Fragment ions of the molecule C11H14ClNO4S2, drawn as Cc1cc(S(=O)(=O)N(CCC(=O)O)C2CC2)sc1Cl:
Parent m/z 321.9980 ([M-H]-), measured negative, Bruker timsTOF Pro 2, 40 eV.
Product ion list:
mz = [97.0122, 130.9727, 150.0379, 194.9346, 214.0006, 249.9772];
intensity = [4, 100, 2, 22, 8, 48];
label = ["C5H5S-", "C5H4ClS-", "", "C5H4ClO2S2-", "C8H8NO2S2-", "C8H9ClNO2S2-"]
Ion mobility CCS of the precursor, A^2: 165.3
